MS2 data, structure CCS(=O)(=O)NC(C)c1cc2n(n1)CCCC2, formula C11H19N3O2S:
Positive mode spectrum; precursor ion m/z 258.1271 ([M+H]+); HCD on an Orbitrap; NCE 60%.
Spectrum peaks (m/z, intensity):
strong (>30%): 107.060 [C6H7N2+] 149.107 [C9H13N2+]
medium (5-30%): 77.038 80.049 95.049 125.071
weak (<5%): 55.054 [C4H7+] 79.054 95.060 [C5H7N2+] 105.044 [C6H5N2+] 121.076 [C7H9N2+] 122.096
